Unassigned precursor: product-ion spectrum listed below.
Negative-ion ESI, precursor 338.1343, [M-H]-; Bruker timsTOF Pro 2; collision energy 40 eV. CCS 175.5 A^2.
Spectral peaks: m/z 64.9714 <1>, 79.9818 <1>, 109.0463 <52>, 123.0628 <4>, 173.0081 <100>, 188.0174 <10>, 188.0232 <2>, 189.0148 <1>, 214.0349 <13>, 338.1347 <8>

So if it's [M-H]-, the molecule itself is 338.1343 + 1.0073 = 339.1416 Da.
Elemental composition C16H22FN3O2S (-0.3 ppm, RDBE 7), picked from 50 formulas within 10 ppm.
The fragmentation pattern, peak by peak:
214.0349 C9H9FNO2S-, loss of C7H12N2
173.0081 C7H6FO2S-, loss of C9H15N3
109.0463 C7H6F-, loss of C9H15N3O2S
Structural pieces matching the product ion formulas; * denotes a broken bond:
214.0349 *C(C)NS(=O)(=O)c1cc(F)ccc1C
173.0081 *S(=O)(=O)c1cc(F)ccc1C
109.0463 *c1cc(F)ccc1C
With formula C16H22FN3O2S, the structure that explains the spectrum is Cc1ccc(F)cc1S(=O)(=O)NC(C)Cc1c(C)nn(C)c1C.
